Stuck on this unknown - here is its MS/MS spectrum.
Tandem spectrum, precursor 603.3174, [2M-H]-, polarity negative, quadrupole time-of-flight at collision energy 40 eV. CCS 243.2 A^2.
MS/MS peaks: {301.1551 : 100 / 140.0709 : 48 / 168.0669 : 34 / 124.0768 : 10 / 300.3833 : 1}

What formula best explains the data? C17H22N2O3
Structure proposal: O=C(O)C1CCCN(CC(=O)N2CCCc3ccccc32)C1
Q: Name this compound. 1-[2-oxo-2-(1,2,3,4-tetrahydroquinolin-1-yl)ethyl]piperidine-3-carboxylic acid
